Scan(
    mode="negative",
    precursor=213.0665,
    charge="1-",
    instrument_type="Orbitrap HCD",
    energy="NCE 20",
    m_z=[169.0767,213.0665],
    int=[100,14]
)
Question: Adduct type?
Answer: [M-H]-
Question: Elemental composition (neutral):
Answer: C12H10N2O2
Question: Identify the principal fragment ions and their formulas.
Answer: 169.0767 C11H9N2-
Question: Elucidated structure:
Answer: O=C(O)c1cccc(Nc2ccncc2)c1
